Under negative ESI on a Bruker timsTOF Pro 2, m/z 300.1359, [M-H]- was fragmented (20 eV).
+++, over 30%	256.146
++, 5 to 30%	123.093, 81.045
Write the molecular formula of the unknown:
C16H19N3O3
Q: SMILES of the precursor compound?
Cc1c(C(=O)Nc2ccccc2CC(=O)O)cnn1C(C)C
